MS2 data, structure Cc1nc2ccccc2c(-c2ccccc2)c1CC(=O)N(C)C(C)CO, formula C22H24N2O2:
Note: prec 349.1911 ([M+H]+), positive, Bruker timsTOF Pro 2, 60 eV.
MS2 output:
strong (30-100%): [217.0892 [C16H11N+], 232.1130 [C17H14N+]]
medium (5-30%): [230.0974 [C17H12N+], 231.1049 [C17H13N+], 260.1082 [C18H14NO+]]
weak (0-5%): [115.0550, 215.0862 [C17H11+], 216.0851]
CCS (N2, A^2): 184.1
